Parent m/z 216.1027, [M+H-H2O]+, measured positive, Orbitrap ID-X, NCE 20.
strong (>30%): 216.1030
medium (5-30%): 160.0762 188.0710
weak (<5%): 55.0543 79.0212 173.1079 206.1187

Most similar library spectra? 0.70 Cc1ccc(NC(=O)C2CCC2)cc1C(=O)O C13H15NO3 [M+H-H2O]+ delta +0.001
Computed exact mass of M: 233.1052
Determine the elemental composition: C13H15NO3
Fragment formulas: 188.0710 C11H10NO2+, 160.0762 C10H10NO+, 55.0543 C4H7+
Neutral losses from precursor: C2H4 (ethylene) to 188.0710
Which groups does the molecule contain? carboxylic acid; amide; benzene ring
Annotated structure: Cc1ccc(C(=O)O)cc1NC(=O)C1CCC1
